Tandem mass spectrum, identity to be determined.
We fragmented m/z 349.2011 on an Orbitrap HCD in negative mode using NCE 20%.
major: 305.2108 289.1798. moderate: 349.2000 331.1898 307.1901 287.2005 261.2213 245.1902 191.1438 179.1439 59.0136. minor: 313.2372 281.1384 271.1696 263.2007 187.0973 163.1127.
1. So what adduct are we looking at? [M-H]-
2. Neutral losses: H2O (water) to 331.1898, C2H2O (ketene) to 307.1901, CO2 (carbon dioxide) to 305.2108, C2H4O2 (acetic acid) to 289.1798
3. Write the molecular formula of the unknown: C20H30O5
4. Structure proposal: C(C)C=CCC1C(=O)C=CC1(CCCCCCCC(=O)O)OC(C)=O
